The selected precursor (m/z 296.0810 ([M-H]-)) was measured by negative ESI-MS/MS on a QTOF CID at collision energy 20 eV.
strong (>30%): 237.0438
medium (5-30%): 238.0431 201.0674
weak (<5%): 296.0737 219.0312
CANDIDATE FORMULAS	C10H19NO7S (+0.2 ppm), C13H16ClN3O3 (+0.9 ppm), C9H14F3N5OS (+3.9 ppm); 36 CHNOPSFCl formulas within 10 ppm
FORMULA	C13H16ClN3O3
RDBE	7
GROUPS	amide, alcohol, pyridine, piperidine, aryl chloride
SMILES	NC(=O)CC1(O)CCCN(C(=O)c2cncc(Cl)c2)C1
NAME	2-[1-(5-chloropyridine-3-carbonyl)-3-hydroxypiperidin-3-yl]acetamide
